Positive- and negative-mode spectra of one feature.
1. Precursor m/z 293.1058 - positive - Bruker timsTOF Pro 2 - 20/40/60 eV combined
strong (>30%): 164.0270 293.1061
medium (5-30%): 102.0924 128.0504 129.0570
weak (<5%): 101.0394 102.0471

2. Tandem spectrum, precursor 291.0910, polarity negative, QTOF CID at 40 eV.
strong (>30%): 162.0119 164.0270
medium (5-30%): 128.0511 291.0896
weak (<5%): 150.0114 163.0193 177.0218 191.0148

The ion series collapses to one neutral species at 292.0985 from 293.1058 as [M+H]+; 292.0983 from 291.0910 as [M-H]-.
Suggest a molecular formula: C15H17ClN2O2
Give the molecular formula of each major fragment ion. from the [M+H]+ precursor, 164.0270 C9H7ClN+; 129.0570 C9H7N+; 128.0504 C9H6N+; 102.0924 C5H12NO+; 101.0394 C8H5+
Best-matching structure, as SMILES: O=C(Cc1c[nH]c2cc(Cl)ccc12)NCC1CCOC1
